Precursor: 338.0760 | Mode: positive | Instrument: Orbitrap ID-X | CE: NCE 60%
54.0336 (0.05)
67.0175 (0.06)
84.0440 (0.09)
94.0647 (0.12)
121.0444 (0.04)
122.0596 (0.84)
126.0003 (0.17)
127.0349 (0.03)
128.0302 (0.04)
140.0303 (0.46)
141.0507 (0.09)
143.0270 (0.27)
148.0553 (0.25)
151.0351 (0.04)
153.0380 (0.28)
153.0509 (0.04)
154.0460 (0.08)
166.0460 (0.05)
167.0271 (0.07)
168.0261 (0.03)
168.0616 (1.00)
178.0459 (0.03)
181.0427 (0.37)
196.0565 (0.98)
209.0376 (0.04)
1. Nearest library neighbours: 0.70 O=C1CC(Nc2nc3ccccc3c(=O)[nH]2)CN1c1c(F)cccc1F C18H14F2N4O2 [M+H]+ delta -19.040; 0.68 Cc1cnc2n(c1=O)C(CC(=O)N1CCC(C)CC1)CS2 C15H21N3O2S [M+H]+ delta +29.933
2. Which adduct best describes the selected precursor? [M+H]+
3. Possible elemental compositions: C11H22Cl2FNO3S (+1.7 ppm), C9H21ClNO8P (-1.8 ppm), C15H13F2N3O2S (-2.8 ppm); 49 CHNOPSFCl formulas within 5 ppm
4. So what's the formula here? C15H13F2N3O2S
5. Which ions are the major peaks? 196.0565 C10H8F2NO+; 181.0427 C8H9N2OS+; 168.0616 C9H8F2N+; 143.0270 C5H7N2OS+; 140.0303 C7H4F2N+
6. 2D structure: C1(CC(=O)Nc2ccc(F)c(F)c2)CSc2nc(C)cc(=O)n21
